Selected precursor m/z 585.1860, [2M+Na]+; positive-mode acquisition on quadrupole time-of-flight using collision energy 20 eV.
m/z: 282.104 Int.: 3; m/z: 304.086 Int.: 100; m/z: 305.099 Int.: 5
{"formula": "C13H13F2N3O2", "precursor_ion": "C26H26F4N6NaO4+", "fragments": "304.086 C13H13F2N3NaO2+"}
